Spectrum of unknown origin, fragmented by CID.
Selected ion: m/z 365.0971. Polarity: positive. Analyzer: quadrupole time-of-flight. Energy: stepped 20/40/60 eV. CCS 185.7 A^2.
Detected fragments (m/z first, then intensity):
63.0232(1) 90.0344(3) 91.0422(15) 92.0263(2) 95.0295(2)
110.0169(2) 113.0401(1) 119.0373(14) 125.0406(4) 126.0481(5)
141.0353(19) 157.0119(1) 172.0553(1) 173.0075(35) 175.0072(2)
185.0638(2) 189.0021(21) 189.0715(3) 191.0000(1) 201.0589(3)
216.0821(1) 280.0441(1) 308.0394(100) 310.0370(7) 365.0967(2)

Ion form [M+H]+; neutral M computed as 365.0971 - 1.0073 = 364.0898.
Elemental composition C17H17FN2O4S (+1.4 ppm, RDBE 10), picked from 140 formulas within 10 ppm.
Fragment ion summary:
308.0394 C14H11FNO4S+, loss of C3H7N
189.0021 C7H6FO3S+, loss of C10H12N2O
173.0075 C7H6FO2S+, loss of C10H12N2O2
126.0481 C7H7FO+, loss of C10H11N2O3S
91.0422 C6H5N+, loss of C11H13FNO4S
Which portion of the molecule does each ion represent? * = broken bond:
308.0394 *C(=O)c1cccc(NS(=O)(=O)c2ccc(OC)cc2F)c1
189.0021 *S(=O)(=O)c1ccc(OC)cc1F
126.0481 *c1ccc(OC)cc1F
91.0422 *Nc1cccc(*)c1
Structure: COc1ccc(S(=O)(=O)Nc2cccc(C(=O)NC3CC3)c2)c(F)c1 (C17H17FN2O4S).
